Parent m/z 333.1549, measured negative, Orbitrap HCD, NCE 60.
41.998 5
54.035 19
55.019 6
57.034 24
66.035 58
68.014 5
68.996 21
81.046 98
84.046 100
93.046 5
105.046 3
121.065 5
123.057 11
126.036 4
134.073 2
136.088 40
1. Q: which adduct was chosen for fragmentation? [M-H]-
2. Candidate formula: C14H21F3N4O2
3. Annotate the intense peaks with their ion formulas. 136.088 C7H10N3-; 123.057 C6H7N2O-; 84.046 C4H6NO-; 81.046 C4H5N2-; 68.996 CF3-; 66.035 C4H4N-; 57.034 C3H5O-; 54.035 C3H4N-
4. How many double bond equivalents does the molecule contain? 5
5. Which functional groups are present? urea; morpholine; pyrazole; trifluoromethyl
6. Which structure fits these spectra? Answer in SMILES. C(F)(F)(F)C(NC(=O)N1CCOC(c2ccnn2C)C1)C(C)C
